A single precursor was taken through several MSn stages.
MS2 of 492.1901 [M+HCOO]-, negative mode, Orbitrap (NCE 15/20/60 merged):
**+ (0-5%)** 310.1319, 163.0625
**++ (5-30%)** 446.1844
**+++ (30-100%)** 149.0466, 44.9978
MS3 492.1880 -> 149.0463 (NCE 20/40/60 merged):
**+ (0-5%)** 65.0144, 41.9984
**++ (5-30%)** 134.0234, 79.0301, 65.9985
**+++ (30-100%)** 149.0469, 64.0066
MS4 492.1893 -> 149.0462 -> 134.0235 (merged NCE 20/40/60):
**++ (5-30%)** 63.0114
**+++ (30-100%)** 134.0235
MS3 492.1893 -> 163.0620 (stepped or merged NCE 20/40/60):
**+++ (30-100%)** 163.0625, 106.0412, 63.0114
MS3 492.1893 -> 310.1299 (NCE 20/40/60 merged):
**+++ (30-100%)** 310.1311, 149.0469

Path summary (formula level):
C25H26N5O6- -(C19H21NO5)-> C6H5N4O-
C25H26N5O6- -(C18H19NO5)-> C7H7N4O-
Formula: C24H25N5O4
Smiles: C(c1ccccc1)N(CC(O)c1cccc(OC)c1)C(=O)Cn1cnc2c(cnn2C)c1=O
